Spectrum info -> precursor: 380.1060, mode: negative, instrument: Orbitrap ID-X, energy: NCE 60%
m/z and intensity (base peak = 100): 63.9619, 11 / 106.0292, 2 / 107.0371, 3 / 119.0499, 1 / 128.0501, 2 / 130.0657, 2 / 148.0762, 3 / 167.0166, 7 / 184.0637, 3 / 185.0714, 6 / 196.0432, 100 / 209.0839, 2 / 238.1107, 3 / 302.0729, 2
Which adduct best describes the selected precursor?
[M-H]-
Identify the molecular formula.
C20H19N3O3S
Structure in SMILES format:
O=S(=O)(Nc1ccc(Oc2cccnc2)cc1)c1ccc2c(c1)CNCC2
